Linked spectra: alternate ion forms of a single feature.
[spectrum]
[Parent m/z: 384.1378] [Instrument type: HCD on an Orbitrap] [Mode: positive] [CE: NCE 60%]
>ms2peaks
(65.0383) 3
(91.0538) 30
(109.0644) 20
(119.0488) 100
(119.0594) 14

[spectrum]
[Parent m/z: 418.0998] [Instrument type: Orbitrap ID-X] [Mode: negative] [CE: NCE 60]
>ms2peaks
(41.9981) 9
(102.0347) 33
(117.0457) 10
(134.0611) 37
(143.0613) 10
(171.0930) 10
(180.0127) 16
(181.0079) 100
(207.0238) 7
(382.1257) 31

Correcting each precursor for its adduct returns 383.1305 from 384.1378 as [M+H]+, 383.1304 from 418.0998 as [M+Cl]-.
- What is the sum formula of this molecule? C20H21N3O3S
- MS2 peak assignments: from the [M+H]+ precursor, 119.0488 C8H7O+, 91.0538 C7H7+
- Translate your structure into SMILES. Cc1ccc(C(=O)N2CCC(N=C3NS(=O)(=O)c4ccccc43)CC2)cc1
